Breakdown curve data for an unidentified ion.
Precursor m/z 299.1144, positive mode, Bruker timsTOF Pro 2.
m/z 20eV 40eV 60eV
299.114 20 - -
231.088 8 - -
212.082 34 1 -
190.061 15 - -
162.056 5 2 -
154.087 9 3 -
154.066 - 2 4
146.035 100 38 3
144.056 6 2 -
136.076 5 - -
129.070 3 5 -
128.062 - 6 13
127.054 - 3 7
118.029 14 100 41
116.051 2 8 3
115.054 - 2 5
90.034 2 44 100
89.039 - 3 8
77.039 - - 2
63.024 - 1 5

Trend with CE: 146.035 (C7H4N3O+) dominant early, 90.034 (C6H4N+) dominant late.
What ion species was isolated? [M+H]+. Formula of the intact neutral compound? C15H14N4O3. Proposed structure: O=C(c1ccc2[nH]nnc2c1)N1CCOC(c2ccco2)C1.
